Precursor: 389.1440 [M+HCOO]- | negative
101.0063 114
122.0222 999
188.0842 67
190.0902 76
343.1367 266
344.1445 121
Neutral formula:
C15H19F3N4O2
Identify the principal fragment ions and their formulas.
343.1367 C15H18F3N4O2-; 122.0222 C4H3F3N-
What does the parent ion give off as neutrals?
CH2O2 (formic acid from the adduct) to 343.1367
Structural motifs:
methoxy; urea; pyrimidine; trifluoromethyl
SMILES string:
COC1(C(F)(F)F)CN(C(=O)NC2CCc3nc(C)ncc3C2)C1
Instrument:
Bruker timsTOF Pro 2
Collision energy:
40 eV
CCS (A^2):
190.4
